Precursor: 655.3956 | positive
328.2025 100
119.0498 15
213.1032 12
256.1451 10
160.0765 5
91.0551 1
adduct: [2M+H]+
formula: C19H25N3O2
precursor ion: C38H51N6O4+
fragments: 328.2025 C19H26N3O2+; 213.1032 C13H13N2O+; 119.0498 C8H7O+
smiles: Cc1cc(C)n(Cc2cccc(C(=O)N3CCOCC3(C)C)c2)n1
instrument: Bruker timsTOF Pro 2
collision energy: stepped 20/40/60 eV
ccs: 254.1
